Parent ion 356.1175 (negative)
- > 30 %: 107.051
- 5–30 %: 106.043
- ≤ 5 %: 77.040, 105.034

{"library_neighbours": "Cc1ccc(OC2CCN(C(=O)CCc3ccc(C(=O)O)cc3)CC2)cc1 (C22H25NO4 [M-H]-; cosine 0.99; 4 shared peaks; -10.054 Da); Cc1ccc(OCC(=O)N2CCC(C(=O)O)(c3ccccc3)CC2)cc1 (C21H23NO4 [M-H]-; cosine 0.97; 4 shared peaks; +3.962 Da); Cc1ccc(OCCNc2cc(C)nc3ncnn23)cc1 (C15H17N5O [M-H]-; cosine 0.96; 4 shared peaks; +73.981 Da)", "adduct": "[M+HCOO]-", "formula": "C15H21NO4S", "precursor_ion": "C16H22NO6S-", "rdbe": "6", "groups": "amide; sulfone; benzene ring", "smiles": "Cc1ccc(OCCNC(=O)CC2CCS(=O)(=O)C2)cc1", "instrument": "Bruker timsTOF Pro 2", "collision_energy": "60 eV", "ccs": "187.3"}
